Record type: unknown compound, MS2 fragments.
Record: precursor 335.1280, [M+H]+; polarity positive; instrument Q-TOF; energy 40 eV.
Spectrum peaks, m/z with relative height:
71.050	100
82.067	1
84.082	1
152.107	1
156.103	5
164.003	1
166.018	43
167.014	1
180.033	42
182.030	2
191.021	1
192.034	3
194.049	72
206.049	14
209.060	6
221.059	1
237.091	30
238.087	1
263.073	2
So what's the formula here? C16H19ClN4O2. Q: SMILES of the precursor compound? N#Cc1cnc(N2CCCN(C(=O)C3CCCO3)CC2)c(Cl)c1.
